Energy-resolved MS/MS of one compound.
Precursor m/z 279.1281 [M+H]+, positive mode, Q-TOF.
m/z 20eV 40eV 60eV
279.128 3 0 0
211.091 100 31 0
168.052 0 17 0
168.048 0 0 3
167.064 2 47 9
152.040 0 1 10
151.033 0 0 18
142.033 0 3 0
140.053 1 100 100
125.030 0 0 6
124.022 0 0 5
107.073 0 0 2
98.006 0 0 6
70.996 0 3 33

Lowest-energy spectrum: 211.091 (C10H15N2OS+) on top. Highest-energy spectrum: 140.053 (C7H10NS+) on top.
- Label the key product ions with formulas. 211.091 C10H15N2OS+, 167.064 C8H11N2S+, 152.040 C7H8N2S+, 151.033 C7H7N2S+, 140.053 C7H10NS+
- Molecular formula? C13H18N4OS
- Compound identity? N-[2-(1H-imidazol-1-yl)ethyl]-2-[2-(propan-2-yl)-1,3-thiazol-4-yl]acetamide
- What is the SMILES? CC(C)c1nc(CC(=O)NCCn2ccnc2)cs1
